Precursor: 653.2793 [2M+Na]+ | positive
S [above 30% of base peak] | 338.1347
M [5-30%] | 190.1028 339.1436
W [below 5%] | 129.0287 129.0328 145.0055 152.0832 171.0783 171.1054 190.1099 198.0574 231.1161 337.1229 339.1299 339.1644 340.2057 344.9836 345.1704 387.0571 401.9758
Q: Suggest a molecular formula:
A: C16H20F3NO2
Q: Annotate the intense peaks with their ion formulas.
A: 171.1054 C9H14FNO+
Q: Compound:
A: N-[(4-hydroxyphenyl)methyl]-N-methyl-2-(trifluoromethyl)cyclohexane-1-carboxamide
Q: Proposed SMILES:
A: CN(Cc1ccc(O)cc1)C(=O)C1CCCCC1C(F)(F)F
Q: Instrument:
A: Bruker timsTOF Pro 2
Q: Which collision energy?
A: 60 eV
Q: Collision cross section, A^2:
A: 228.3
